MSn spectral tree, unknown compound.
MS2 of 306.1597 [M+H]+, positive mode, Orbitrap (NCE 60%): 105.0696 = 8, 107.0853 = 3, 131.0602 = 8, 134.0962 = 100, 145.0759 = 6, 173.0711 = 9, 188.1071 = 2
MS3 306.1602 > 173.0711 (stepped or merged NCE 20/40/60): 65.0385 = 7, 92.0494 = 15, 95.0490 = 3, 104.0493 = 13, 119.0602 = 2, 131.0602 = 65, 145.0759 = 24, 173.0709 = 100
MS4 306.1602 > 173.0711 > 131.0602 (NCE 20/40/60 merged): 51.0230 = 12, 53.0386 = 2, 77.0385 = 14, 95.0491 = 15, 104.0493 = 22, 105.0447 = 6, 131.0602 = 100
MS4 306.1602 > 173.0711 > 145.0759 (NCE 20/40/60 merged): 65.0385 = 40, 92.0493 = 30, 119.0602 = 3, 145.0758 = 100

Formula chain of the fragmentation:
C19H20N3O+ -(C9H11N)-> C10H9N2O+ -(C2H2O)-> C8H7N2+
C19H20N3O+ -(C9H11N)-> C10H9N2O+ -(CO)-> C9H9N2+
Determine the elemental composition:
C19H19N3O
SMILES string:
Cc1cccc(N2CC(c3nc4ccccc4[nH]3)CC2=O)c1C
